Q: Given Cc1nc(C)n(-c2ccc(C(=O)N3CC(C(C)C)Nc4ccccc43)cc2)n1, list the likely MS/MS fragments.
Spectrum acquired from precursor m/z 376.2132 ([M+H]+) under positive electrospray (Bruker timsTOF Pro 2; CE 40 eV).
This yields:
high (> 30 %): 376.214 173.095
mid (5–30 %): 159.056 133.077 200.082 332.152 187.111
low (≤ 5 %): 306.135
